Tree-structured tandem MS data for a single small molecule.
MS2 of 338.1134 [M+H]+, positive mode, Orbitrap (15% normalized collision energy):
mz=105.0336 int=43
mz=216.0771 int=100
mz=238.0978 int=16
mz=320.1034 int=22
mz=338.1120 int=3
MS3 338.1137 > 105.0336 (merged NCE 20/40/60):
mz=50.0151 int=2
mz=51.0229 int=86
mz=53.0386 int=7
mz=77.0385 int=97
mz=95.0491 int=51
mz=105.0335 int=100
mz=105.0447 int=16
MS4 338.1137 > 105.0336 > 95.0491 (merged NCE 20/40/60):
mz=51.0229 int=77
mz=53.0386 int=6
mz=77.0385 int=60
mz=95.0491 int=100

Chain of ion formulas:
C18H16N3O4+ -(C11H11N3O3)-> C7H5O+
Formula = C18H15N3O4
Smiles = O=C(O)CCC(=O)Nc1ccc2c(cnn2C(=O)c2ccccc2)c1
Name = 4-[(1-benzoyl-1H-indazol-5-yl)amino]-4-oxobutanoic acid
